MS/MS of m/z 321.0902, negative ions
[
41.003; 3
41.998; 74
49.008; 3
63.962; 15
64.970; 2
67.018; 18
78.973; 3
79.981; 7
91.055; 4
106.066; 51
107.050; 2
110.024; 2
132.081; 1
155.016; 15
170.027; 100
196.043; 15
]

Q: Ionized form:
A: [M-H]-
Q: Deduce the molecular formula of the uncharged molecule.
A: C15H18N2O4S
Q: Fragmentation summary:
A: 196.043 C9H10NO2S-, 170.027 C7H8NO2S-, 155.016 C7H7O2S-, 106.066 C7H8N-, 79.981 H2NO2S-, 67.018 C4H3O-, 63.962 O2S-, 41.998 CNO-
Q: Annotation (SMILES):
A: Cc1ccc(S(=O)(=O)NCCCNC(=O)c2ccco2)cc1
Q: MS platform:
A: Orbitrap ID-X
Q: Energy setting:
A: NCE 60
